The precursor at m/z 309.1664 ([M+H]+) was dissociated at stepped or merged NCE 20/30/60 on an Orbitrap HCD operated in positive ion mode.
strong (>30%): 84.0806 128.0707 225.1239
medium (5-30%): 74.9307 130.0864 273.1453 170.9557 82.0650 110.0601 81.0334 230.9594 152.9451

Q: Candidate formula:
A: C12H24N2O7
Q: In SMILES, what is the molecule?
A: NC(CCCCNCC(=O)C(O)C(O)C(O)CO)C(=O)O
Q: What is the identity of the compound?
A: fructosyl-lysine
